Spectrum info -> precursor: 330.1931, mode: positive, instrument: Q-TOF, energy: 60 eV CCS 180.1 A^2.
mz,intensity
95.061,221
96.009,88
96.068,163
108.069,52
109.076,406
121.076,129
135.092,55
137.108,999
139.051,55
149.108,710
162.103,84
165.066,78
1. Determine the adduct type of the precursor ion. [M+H]+
2. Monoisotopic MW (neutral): 329.1852
3. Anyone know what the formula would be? C17H23N5O2
4. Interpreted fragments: 149.108 C9H13N2+; 137.108 C8H13N2+; 109.076 C6H9N2+; 96.068 C5H8N2+; 95.061 C5H7N2+
5. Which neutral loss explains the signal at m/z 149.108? C8H11N3O2
6. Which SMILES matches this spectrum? Cc1nc2n(c1CN1CCN(C(=O)c3ccon3)CC1)CCCC2
